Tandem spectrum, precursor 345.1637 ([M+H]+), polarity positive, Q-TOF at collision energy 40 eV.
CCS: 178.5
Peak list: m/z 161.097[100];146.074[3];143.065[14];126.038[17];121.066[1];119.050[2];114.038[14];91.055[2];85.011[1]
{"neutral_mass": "344.1558", "formula": "C19H24N2O2S", "rdbe": "9", "smiles": "COc1ccc2c(c1)CCCC2CC(=O)NCCc1csc(C)n1"}
